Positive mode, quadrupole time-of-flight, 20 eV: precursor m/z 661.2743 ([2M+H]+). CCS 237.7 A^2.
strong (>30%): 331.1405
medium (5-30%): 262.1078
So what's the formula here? C16H18N4O4. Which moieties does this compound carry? carboxylic acid; amide; benzene ring; pyrrolidine. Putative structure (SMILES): O=C(O)COc1ccc(C(=O)N2CCCC2Cn2cncn2)cc1.
